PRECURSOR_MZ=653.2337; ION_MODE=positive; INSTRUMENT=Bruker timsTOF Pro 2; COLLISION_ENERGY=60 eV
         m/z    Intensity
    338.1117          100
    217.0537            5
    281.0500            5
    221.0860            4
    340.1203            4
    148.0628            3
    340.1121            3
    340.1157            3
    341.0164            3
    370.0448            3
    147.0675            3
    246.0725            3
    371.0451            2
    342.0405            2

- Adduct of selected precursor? [2M+Na]+
- Calc. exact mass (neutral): 315.1219
- Candidate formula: C16H17N3O4
- What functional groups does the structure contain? amide, lactam, imide, benzene ring
- Resolved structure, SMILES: CCN1CC(C(=O)Nc2cccc3c2C(=O)N(C)C3=O)CC1=O
